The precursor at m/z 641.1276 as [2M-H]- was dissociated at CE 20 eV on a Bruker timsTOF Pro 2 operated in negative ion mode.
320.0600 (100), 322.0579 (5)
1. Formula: C15H15NO5S
2. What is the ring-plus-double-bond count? 9
